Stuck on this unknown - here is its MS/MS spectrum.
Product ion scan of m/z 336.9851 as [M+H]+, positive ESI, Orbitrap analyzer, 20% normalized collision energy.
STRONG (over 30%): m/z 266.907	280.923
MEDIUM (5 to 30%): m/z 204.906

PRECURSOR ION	C10H14BrN2O4S+
NEUTRAL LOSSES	C4H8 (butene) to 280.923
FORMULA	C10H13BrN2O4S
GROUPS	ester; methoxy; carbamate; thiazole; aryl bromide
SMILES	COC(=O)c1nc(NC(=O)OC(C)(C)C)sc1Br
